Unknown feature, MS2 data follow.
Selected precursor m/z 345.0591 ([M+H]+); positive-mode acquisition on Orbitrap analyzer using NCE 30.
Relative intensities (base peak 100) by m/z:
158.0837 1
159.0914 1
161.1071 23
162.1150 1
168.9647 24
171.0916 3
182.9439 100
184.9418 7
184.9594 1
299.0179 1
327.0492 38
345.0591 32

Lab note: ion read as [M+H]+, so M = 345.0591 - 1.0073 = 344.0518 Da.
The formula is C17H17BrN2O (-1.7 ppm, RDBE 10).
How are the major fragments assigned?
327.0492 C17H16BrN2+, loss of water (H2O)
182.9439 C7H4BrO+, loss of C10H14N2
171.0916 C11H11N2+, loss of C6H7BrO
161.1071 C10H13N2+, loss of C7H5BrO
Substructures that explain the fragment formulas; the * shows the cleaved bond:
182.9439 *C(=O)c1ccccc1Br
161.1071 *Nc1ccccc1N1CCCC1
Hence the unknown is O=C(Nc1ccccc1N1CCCC1)c1ccccc1Br, corresponding to C17H17BrN2O.
